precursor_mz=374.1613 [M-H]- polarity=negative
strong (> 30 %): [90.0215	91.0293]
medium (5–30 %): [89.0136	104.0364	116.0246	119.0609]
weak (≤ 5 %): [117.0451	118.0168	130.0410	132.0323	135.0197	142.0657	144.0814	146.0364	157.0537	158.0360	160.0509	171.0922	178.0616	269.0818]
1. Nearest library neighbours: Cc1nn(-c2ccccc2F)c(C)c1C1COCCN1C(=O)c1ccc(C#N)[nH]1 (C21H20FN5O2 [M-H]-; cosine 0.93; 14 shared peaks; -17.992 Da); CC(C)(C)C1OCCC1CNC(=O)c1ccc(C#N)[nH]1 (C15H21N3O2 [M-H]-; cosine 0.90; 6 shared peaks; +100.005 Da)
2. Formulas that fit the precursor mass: C16H21F4N5O (+0.9 ppm), C21H21N5O2 (-2.5 ppm), C12H29N3O8S (+2.8 ppm), C12H26FN3O9 (+8.7 ppm), C13H25ClF3N5O2 (+9.8 ppm); 72 CHNOPSFCl formulas within 10 ppm
3. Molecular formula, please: C21H21N5O2
4. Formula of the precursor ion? C21H20N5O2-
5. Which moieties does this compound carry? amide, nitrile, benzene ring, morpholine, pyrazole
6. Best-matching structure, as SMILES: N1(C(=O)c2ccc(C#N)[nH]2)CCOCC1c1c(C)nn(-c2ccccc2)c1C
7. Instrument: Bruker timsTOF Pro 2
8. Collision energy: 60 eV
9. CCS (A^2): 196.1
